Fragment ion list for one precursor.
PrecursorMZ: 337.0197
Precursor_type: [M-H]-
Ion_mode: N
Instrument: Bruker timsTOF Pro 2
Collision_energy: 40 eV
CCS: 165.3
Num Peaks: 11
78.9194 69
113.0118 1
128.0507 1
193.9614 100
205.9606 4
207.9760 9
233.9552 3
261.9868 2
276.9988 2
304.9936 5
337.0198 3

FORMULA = C14H15BrN2O3
SMILES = COC(=O)C(C)NC(=O)Cc1c[nH]c2ccc(Br)cc12
